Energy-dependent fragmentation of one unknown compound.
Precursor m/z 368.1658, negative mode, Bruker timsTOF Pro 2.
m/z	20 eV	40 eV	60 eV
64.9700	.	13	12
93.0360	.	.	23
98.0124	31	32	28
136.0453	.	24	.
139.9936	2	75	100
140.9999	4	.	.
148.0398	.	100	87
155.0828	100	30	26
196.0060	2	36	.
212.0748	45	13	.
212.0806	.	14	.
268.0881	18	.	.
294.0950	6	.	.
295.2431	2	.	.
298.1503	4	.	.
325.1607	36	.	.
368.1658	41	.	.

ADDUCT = [M-H]-
FRAGMENTS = 325.1607 C16H25N2O3S-, 212.0748 C10H14NO2S-, 155.0828 C7H11N2O2-, 98.0124 C3H2N2O2-, 93.0360 C6H5O-, 64.9700 HO2S-
FORMULA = C17H27N3O4S
SMILES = N(CC(N)=O)(C(=O)c1ccc(S(=O)(=O)N(CC)CC)cc1)C(C)(C)C
NAME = 2-{N-tert-butyl-1-[4-(diethylsulfamoyl)phenyl]formamido}acetamide
